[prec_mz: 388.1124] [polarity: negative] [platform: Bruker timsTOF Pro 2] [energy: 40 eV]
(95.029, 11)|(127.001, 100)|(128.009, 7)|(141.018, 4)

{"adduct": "[M+HCOO]-", "formula": "C18H18FN3OS", "fragments": "141.018 C7H6FS-, 127.001 C6H4FS-", "smiles": "CCn1c(CNC(=O)CSc2ccc(F)cc2)nc2ccccc21"}
